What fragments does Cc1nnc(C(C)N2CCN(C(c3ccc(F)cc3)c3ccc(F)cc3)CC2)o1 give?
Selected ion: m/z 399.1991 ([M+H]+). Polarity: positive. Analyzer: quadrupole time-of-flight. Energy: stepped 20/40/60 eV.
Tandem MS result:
over 30%: m/z 183.0614,203.0676
5 to 30%: m/z 113.1077,201.0519
up to 5%: m/z 315.1667
CCS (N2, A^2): 192.8
